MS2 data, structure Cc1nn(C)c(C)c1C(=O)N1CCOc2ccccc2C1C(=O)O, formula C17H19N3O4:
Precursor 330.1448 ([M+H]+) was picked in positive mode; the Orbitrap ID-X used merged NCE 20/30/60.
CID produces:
56.0493 4 C3H6N+
79.0539 3 C6H7+
105.0695 2 C8H9+
110.0836 3 C6H10N2+
111.0916 11 C6H11N2+
131.0489 3 C9H7O+
137.0709 100 C7H9N2O+
148.0755 8 C9H10NO+
192.0656 10 C10H10NO3+
330.1450 14 C17H20N3O4+
